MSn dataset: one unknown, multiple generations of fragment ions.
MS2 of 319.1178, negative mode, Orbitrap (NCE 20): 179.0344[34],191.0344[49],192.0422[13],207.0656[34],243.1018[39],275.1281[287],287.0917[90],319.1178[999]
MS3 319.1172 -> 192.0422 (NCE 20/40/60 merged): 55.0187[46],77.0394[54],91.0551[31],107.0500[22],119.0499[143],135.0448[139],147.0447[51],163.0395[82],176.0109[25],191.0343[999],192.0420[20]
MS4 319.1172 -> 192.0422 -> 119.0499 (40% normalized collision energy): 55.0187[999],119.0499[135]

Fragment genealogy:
C17H19O6- -(C7H11O2)-> C10H8O4- -(C2HO3)-> C8H7O-
Precursor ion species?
[M-H]-
Chemical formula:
C17H20O6
What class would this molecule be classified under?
Isocoumarans / Isobenzofuranones
Biosynthetic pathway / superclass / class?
Polyketides / Cyclic polyketides
Putative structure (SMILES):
COc1c(C)c2c(c(O)c1CC=C(C)CCC(=O)O)C(=O)OC2
Known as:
mycophenolic acid
Found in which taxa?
Penicillium griseofulvum, Penicillium brevicompactum, among others
